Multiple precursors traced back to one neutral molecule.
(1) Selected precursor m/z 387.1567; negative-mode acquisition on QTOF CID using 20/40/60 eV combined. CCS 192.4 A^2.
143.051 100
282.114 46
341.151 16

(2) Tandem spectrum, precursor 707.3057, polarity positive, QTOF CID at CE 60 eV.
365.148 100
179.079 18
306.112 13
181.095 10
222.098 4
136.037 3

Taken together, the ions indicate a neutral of 342.1585 from 387.1567 as [M+HCOO]-, 342.1582 from 707.3057 as [2M+Na]+.
{"formula": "C19H22N2O4", "fragments": "from the [M+HCOO]- precursor, 341.151 C19H21N2O4-; 282.114 C17H16NO3-; 143.051 C10H7O-", "smiles": "c1ccc2ccc(OCC(=O)N3CCCC(O)(CC(N)=O)C3)cc2c1", "name": "2-{3-hydroxy-1-[2-(naphthalen-2-yloxy)acetyl]piperidin-3-yl}acetamide"}
